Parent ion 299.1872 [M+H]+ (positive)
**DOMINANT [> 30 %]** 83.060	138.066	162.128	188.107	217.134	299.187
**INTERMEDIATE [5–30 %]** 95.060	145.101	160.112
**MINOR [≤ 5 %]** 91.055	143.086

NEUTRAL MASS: 298.1794
FORMULA: C17H22N4O
GROUPS: urea, benzene ring, pyrrolidine, pyrazole
SMILES: Cn1nccc1CNC(=O)N1CCC(Cc2ccccc2)C1
INSTRUMENT: Orbitrap ID-X
COLLISION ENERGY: NCE 20%
